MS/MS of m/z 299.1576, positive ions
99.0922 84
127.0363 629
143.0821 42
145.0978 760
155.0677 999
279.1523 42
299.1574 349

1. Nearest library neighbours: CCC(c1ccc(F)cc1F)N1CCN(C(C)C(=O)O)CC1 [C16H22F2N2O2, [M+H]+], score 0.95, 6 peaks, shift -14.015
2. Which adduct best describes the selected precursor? [M+H]+
3. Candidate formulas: C15H20F2N2O2 (+3.5 ppm), C9H22N4O7 (+4.9 ppm), C13H28FO2PS (-9.5 ppm); 26 CHNOPSFCl formulas within 10 ppm
4. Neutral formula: C15H20F2N2O2
5. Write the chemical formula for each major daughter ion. 279.1523 C15H20FN2O2+; 155.0677 C9H9F2+; 145.0978 C6H13N2O2+; 143.0821 C6H11N2O2+; 127.0363 C7H5F2+; 99.0922 C5H11N2+
6. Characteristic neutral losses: FH (hydrogen fluoride) to 279.1523
7. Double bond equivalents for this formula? 6
8. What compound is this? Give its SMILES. c1(F)cc(F)ccc1C(CC)N1CCN(CC(=O)O)CC1
9. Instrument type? Bruker timsTOF Pro 2
10. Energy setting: 20 eV
11. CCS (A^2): 166.1
